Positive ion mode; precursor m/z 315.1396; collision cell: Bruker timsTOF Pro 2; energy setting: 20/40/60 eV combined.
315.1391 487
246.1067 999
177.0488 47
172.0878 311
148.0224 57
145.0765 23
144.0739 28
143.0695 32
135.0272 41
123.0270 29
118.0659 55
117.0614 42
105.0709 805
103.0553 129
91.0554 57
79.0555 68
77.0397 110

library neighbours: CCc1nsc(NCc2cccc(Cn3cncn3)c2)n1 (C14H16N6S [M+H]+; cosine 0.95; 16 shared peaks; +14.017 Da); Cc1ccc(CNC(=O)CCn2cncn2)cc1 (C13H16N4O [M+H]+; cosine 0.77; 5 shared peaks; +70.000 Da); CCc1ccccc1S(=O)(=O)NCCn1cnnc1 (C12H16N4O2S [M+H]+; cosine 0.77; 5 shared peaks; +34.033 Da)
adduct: [M+H]+
neutral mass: 314.1314
formula: C15H18N6S
smiles: CC(C)c1nsc(NCc2cccc(Cn3cncn3)c2)n1
